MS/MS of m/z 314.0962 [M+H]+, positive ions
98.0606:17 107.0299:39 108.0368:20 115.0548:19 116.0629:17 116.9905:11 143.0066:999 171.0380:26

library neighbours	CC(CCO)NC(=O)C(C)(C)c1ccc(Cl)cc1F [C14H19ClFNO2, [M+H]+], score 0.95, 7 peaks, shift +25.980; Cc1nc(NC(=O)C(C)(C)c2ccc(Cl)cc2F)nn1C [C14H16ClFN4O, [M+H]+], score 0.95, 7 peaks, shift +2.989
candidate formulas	C10H14F3N3O5 (+1.2 ppm), C15H17ClFNO3 (+2.6 ppm), C8H11F4N7O2 (-6.7 ppm); 51 CHNOPSFCl formulas within 10 ppm
formula	C15H17ClFNO3
smiles	CC(C)(C(=O)NC1CC(C(=O)O)C1)c1ccc(Cl)cc1F
name	(1s,3s)-3-[2-(4-chloro-2-fluorophenyl)-2-methylpropanamido]cyclobutane-1-carboxylic acid
instrument	Bruker timsTOF Pro 2
collision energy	60 eV
ccs	168.4
